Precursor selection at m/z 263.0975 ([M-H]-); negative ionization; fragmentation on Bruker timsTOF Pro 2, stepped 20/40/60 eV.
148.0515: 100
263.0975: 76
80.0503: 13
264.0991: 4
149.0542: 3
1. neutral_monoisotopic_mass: 264.1045
2. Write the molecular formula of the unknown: C12H16N4OS
3. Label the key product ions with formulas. 80.0503 C5H6N-
4. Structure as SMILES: c1(CC(C)C)nnc(NC(=O)c2cccn2C)s1
5. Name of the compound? 1-methyl-N-[5-(2-methylpropyl)-1,3,4-thiadiazol-2-yl]-1H-pyrrole-2-carboxamide
